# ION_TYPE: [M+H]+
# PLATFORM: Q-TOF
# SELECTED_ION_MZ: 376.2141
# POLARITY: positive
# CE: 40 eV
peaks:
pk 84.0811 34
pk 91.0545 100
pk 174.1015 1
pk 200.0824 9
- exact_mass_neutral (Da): 375.2059
- Precursor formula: C22H26N5O+
- Annotate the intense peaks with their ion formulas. 200.0824 C11H10N3O+, 91.0545 C7H7+, 84.0811 C5H10N+
- Label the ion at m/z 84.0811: C5H10N+
- What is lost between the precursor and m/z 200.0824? C11H16N2
- Diagnostic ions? 91.0545 = benzyl/tropylium, 84.0811 = tetrahydropyridinium (piperidine type)
- Write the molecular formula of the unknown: C22H25N5O
- double_bond_equivalents: 13
- Moieties: aniline nitrogen, urea, benzene ring, piperidine, pyrazole
- Structure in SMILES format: O=C(Nc1ccn(Cc2ccccc2)n1)N1CCCC(Nc2ccccc2)C1
